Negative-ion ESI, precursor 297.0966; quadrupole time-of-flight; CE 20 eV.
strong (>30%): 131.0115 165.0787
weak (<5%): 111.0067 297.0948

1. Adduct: [M-H]-
2. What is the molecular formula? C13H13F3N4O
3. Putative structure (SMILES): Cc1nc(CCCNC(=O)c2c(F)cc(F)cc2F)n[nH]1
